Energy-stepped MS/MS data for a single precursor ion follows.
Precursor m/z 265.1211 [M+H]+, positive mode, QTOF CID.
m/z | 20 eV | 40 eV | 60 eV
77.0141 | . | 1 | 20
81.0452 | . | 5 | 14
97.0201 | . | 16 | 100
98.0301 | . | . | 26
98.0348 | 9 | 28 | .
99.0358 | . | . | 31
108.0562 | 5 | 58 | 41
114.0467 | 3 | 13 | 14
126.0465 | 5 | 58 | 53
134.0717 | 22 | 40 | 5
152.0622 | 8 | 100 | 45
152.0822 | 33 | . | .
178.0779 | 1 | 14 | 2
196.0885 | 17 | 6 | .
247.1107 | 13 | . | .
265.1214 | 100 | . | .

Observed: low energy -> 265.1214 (C11H14FN6O+) base peak; high energy -> 97.0201 (C4H2FN2+) base peak.
Q: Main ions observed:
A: 247.1107 C11H12FN6+; 196.0885 C9H11FN3O+; 178.0779 C9H9FN3+; 152.0822 C7H10N3O+; 152.0622 C7H7FN3+; 134.0717 C7H8N3+; 126.0465 C5H5FN3+; 114.0467 C4H5FN3+
Q: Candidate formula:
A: C11H13FN6O
Q: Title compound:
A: 5-fluoro-N-{[(2R,5S)-5-(1H-1,2,4-triazol-5-yl)oxolan-2-yl]methyl}pyrimidin-2-amine
Q: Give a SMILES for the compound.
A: Fc1cnc(NCC2CCC(c3ncn[nH]3)O2)nc1
